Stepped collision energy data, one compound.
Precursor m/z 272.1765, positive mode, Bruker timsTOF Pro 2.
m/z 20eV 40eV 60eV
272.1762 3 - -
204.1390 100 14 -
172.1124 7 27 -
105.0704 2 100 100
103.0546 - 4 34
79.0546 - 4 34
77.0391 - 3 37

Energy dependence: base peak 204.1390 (C13H18NO+) at low CE -> 105.0704 (C8H9+) at high CE.
{"adduct": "[M+H]+", "fragments": "204.1390 C13H18NO+, 172.1124 C12H14N+, 105.0704 C8H9+, 103.0546 C8H7+, 79.0546 C6H7+, 77.0391 C6H5+", "formula": "C16H21N3O", "smiles": "C1C(OC)CC(c2ncc[nH]2)N1CCc1ccccc1"}
